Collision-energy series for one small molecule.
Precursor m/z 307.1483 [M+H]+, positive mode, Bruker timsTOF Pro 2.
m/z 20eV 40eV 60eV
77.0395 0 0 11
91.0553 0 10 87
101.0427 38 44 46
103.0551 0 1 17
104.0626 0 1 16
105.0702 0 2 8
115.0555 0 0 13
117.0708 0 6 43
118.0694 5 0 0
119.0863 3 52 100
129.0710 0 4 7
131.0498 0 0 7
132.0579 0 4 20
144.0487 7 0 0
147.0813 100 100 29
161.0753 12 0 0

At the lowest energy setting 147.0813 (C10H11O+) is the base peak; at the highest, 119.0863 (C9H11+) is.
Exercise: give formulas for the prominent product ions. 161.0753 C6H13N2OS+, 147.0813 C10H11O+, 132.0579 C9H8O+, 119.0863 C9H11+, 117.0708 C9H9+, 115.0555 C9H7+, 104.0626 C8H8+, 103.0551 C8H7+
Suggest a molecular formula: C16H22N2O2S
Inferred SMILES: Cc1cccc2c1OCCC2NC(=O)NCC1CCCS1
